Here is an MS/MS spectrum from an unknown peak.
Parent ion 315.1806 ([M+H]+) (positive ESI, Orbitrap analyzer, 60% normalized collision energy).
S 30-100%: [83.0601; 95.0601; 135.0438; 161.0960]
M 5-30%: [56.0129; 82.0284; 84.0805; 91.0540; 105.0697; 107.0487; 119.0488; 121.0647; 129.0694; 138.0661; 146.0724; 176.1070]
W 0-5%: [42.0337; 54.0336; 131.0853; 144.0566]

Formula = C17H22N4O2
Groups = methoxy, urea, benzene ring, pyrrolidine, pyrazole
Smiles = COc1cccc(C2CCCN2C(=O)NCc2cnn(C)c2)c1
